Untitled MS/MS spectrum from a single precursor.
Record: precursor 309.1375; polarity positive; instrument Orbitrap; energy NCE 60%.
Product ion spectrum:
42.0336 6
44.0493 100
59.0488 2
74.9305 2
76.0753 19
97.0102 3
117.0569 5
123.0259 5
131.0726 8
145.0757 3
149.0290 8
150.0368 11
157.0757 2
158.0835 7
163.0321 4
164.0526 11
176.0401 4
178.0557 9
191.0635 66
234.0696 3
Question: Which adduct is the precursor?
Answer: [M+H]+
Question: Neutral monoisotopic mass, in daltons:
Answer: 308.1307
Question: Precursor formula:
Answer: C14H21N4O2S+
Question: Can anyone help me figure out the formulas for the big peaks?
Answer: 191.0635 C10H11N2S+, 178.0557 C9H10N2S+, 76.0753 C3H10NO+, 44.0493 C2H6N+, 42.0336 C2H4N+
Question: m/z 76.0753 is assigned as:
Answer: C3H10NO+
Question: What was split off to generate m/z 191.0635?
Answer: C4H10N2O2
Question: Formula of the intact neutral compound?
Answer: C14H20N4O2S
Question: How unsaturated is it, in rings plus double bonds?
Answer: 7
Question: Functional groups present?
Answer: methoxy; urea; thiophene; pyrazole
Question: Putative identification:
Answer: 3-(2-methoxyethyl)-1-{2-[5-(1-methyl-1H-pyrazol-4-yl)thiophen-2-yl]ethyl}urea
Question: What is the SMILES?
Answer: COCCNC(=O)NCCc1ccc(-c2cnn(C)c2)s1
